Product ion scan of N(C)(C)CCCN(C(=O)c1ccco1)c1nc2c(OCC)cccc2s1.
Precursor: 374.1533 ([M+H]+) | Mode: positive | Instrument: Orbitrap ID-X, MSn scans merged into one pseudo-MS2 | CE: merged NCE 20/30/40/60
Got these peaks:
STRONG (> 30 %): 95.0126 [C5H3O2+] 329.0953 [C17H17N2O3S+] 170.1175 | MEDIUM (5–30 %): 374.1530 [C19H24N3O3S+] 99.0439 142.0861 235.0900 [C12H15N2OS+] 86.0961 [C5H12N+]
